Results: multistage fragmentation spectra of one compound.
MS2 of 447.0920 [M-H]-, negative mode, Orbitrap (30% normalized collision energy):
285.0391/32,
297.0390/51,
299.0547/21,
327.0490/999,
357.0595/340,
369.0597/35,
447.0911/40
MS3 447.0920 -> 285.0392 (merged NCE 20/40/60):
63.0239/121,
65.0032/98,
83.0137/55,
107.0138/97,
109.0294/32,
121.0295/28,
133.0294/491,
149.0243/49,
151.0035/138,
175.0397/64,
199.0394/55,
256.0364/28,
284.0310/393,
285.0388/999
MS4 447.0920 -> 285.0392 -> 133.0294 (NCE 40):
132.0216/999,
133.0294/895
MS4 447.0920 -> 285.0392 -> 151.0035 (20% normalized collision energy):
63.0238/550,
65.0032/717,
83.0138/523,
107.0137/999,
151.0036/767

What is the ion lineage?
C21H19O11- -(C6H10O5)-> C15H9O6- -(C7H4O4)-> C8H5O2-
FORMULA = C21H20O11
SMILES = O=c1cc(-c2ccc(O)c(O)c2)oc2c(C3OC(CO)C(O)C(O)C3O)c(O)cc(O)c12
NAME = Orientin
